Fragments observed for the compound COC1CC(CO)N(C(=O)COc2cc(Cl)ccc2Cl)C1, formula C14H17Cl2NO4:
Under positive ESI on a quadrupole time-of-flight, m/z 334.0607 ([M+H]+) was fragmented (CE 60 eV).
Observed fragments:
144.962 100
111.000 75
108.985 41
82.066 26
110.061 15
146.977 15
84.045 13
80.050 12
100.077 10
174.972 9
CCS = 173.7
